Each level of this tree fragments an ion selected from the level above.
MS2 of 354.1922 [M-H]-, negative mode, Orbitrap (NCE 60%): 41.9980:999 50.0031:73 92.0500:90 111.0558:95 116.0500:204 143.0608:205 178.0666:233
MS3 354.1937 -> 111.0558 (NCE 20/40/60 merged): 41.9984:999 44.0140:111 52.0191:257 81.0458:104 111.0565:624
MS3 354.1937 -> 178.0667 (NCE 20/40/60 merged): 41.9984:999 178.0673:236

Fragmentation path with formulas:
C19H24N5O2- -(C14H17N3O)-> C5H7N2O-
Question: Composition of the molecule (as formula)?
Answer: C19H25N5O2
Question: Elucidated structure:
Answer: CC(C)(C)c1nn(-c2ccccc2)cc1C(=O)NC1CCN(C(N)=O)C1
